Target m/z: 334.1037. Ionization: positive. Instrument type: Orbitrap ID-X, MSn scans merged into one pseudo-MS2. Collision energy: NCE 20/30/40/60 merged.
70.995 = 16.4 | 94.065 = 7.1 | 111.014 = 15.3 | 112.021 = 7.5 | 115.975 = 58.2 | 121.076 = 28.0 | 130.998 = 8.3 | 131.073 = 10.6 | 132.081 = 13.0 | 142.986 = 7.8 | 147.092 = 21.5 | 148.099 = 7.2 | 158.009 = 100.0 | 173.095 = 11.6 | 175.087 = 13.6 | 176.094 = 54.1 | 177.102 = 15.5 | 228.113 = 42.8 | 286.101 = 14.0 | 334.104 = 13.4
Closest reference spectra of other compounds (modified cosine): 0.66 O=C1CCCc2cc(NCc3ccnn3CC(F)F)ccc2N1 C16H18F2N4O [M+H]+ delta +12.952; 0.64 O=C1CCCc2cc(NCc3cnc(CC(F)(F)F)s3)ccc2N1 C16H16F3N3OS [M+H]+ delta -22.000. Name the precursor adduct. [M+H]+. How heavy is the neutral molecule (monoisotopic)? 333.0970. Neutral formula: C16H19N3OS2. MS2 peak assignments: 177.102 C10H13N2O+; 176.094 C10H12N2O+; 158.009 C6H8NS2+; 147.092 C9H11N2+; 121.076 C7H9N2+. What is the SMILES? c1cc(NCc2ncc(CSC)s2)cc2c1NC(=O)CCC2.
